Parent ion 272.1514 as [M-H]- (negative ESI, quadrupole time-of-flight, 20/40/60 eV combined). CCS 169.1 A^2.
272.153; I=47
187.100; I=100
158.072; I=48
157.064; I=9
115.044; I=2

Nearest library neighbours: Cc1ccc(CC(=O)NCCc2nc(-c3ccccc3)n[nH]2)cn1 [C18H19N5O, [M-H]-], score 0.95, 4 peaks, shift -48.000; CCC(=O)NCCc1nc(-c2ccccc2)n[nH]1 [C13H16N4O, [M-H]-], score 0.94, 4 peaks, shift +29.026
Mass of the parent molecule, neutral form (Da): 273.1590
Formula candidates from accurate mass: C14H19N5O (-1.0 ppm), C11H20FN5O2 (-5.2 ppm), C12H24N3O2P (-7.1 ppm), C8H21F2N5O3 (-9.4 ppm); 10 CHNOPSFCl formulas within 10 ppm
Chemical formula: C14H19N5O
Composition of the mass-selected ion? C14H18N5O-
Suggested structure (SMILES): n1[nH]c(CCNC(=O)CN(C)C)nc1-c1ccccc1
